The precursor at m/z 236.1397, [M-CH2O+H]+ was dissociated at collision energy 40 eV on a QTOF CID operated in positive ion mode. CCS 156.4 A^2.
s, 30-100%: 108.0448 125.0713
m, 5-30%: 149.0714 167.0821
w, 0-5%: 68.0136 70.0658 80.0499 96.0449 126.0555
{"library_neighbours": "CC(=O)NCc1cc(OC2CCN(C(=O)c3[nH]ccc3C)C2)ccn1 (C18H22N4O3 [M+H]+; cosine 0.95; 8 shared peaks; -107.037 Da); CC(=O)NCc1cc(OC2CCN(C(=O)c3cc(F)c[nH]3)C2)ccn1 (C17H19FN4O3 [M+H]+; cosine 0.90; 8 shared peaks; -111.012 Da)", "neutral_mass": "265.1426", "formula": "C13H19N3O3", "smiles": "C(=O)(NCCc1ccc(C)o1)N1CC(=O)NC(C)C1"}
